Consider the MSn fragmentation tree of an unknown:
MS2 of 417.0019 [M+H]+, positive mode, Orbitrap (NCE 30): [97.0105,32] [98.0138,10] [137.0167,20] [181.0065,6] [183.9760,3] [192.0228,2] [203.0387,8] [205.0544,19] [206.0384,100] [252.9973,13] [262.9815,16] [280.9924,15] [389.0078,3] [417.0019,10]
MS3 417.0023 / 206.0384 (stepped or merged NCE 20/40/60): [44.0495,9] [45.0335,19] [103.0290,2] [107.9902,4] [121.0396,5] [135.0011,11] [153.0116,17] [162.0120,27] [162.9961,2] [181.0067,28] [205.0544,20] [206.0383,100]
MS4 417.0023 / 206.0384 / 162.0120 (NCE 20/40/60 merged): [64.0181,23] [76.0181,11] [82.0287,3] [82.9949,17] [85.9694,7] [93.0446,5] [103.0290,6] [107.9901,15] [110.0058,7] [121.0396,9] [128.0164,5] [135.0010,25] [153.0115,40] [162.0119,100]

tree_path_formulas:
C17H14BrN4O2S+, minus C8H6BrNO gives C9H8N3OS+, minus C2H4O gives C7H4N3S+
{"formula": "C17H13BrN4O2S", "smiles": "n1cccc2nc(C(=O)N3CCNC(=O)C3c3cccc(Br)c3)sc12"}
